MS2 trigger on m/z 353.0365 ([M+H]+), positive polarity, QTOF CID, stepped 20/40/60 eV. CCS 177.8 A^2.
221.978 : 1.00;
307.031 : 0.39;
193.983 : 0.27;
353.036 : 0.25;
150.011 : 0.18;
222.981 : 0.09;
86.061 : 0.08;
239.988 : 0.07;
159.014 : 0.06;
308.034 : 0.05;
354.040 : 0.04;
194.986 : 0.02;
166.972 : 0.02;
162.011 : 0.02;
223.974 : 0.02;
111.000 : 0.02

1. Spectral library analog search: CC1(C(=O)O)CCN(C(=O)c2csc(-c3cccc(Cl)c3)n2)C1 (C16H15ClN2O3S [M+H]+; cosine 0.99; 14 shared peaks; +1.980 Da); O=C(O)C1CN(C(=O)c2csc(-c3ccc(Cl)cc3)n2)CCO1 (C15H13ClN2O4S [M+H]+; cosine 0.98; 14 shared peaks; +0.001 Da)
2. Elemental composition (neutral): C15H13ClN2O4S
3. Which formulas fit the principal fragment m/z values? 307.031 C14H12ClN2O2S+, 221.978 C10H5ClNOS+, 193.983 C9H5ClNS+
4. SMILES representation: O=C(O)C1COCCN1C(=O)c1csc(-c2ccc(Cl)cc2)n1
